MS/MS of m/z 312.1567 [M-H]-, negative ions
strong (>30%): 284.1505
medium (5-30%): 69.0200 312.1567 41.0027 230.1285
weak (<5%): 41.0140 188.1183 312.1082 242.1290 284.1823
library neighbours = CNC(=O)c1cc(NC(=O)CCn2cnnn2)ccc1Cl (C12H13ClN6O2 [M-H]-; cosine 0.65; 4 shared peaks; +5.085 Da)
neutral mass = 313.1651
formula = C15H19N7O
fragments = 230.1285 C13H16N3O-, 69.0200 CHN4-, 41.0027 C2HO-
smiles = c1(C(C)C)nc2cc(NC(=O)CCn3cnnn3)ccc2n1C
instrument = Orbitrap ID-X
collision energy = NCE 15
